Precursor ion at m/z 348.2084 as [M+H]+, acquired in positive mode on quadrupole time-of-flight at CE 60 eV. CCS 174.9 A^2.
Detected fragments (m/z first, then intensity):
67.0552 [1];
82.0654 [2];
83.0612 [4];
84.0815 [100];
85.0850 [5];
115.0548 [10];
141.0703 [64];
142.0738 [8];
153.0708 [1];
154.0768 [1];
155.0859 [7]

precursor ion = C22H26N3O+
diagnostic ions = 84.0815 = tetrahydropyridinium (piperidine type)
formula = C22H25N3O
name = 1-[3-(2-methyl-1H-imidazol-1-yl)piperidin-1-yl]-3-(naphthalen-2-yl)propan-1-one
smiles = Cc1nccn1C1CCCN(C(=O)CCc2ccc3ccccc3c2)C1
